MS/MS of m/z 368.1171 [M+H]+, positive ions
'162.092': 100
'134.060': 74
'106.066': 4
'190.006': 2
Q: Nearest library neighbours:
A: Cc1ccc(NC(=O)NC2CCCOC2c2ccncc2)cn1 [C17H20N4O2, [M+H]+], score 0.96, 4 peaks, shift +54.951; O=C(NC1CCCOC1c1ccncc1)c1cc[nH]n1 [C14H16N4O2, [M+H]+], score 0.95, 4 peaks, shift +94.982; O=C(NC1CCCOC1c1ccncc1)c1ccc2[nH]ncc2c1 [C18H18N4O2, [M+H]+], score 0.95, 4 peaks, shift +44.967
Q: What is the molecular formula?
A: C20H18ClN3O2
Q: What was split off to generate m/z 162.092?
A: C10H7ClN2O
Q: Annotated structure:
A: O=C(NC1CCCOC1c1ccncc1)c1ccc(Cl)c2ncccc12
Q: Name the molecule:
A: 8-chloro-N-[(2R,3S)-2-(pyridin-4-yl)oxan-3-yl]quinoline-5-carboxamide
Q: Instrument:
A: Bruker timsTOF Pro 2
Q: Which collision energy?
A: 40 eV
Q: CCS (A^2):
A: 191.1
